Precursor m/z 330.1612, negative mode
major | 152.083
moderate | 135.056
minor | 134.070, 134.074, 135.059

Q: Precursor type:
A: [M-H]-
Q: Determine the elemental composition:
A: C18H22FN3O2
Q: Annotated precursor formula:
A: C18H21FN3O2-
Q: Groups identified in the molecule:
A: amide; benzene ring; pyrazole; aryl fluoride
Q: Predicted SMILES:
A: Cn1nccc1CCC(=O)NCC1CCOC1c1ccc(F)cc1
Q: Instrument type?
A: Bruker timsTOF Pro 2
Q: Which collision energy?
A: 40 eV
Q: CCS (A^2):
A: 181.7
